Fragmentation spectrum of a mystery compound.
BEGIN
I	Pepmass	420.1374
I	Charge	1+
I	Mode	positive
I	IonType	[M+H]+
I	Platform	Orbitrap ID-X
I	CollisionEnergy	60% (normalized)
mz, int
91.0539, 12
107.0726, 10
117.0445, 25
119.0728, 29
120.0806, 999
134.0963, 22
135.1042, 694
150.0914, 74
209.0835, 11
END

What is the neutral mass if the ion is [M+H]+? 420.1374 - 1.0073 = 419.1301 Da.
91 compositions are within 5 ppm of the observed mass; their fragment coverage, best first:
C15H17N9O6 -0.1 ppm, 100%
C23H21N3O3S -0.6 ppm, 100%
C15H25N5O5S2 +1.0 ppm, 100%
C21H15F2N7O -1.2 ppm, 100%
Explained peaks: C23H21N3O3S ties C15H17N9O6. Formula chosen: C23H21N3O3S (-0.6 ppm, RDBE 15).
Going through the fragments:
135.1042 C9H13N+, loss of C14H9N2O3S
120.0806 C8H10N+, loss of C15H12N2O3S
Observed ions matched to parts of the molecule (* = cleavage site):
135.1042 *N(C)c1ccccc1CC
The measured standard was N-(2-ETHYLPHENYL)-N-METHYL-2-(3-PHENYL-1,2,4-OXADIAZOL-5-YL)BENZENE-1-SULFONAMIDE (C23H21N3O3S), SMILES CCc1ccccc1N(C)S(=O)(=O)c1ccccc1-c1nc(-c2ccccc2)no1.
A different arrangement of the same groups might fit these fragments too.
